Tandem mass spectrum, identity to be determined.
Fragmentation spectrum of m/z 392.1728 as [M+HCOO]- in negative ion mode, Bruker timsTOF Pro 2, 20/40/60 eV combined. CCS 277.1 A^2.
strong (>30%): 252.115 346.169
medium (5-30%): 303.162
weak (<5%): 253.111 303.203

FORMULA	C17H22FN5O2
GROUPS	methoxy, aniline nitrogen, urea, benzene ring, piperazine, pyrazole, aryl fluoride
SMILES	COc1cc(N2CCN(C(=O)NCc3c[nH]nc3C)CC2)ccc1F
